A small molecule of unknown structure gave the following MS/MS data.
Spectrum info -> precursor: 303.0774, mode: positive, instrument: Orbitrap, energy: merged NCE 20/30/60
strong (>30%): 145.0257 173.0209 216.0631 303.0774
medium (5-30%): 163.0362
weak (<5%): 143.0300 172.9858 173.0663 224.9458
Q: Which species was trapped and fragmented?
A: [M+H]+
Q: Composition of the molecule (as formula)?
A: C13H13F3N2OS
Q: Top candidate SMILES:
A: c1(C(F)(F)F)ccc(C(=O)N2CCN=C2SCC)cc1
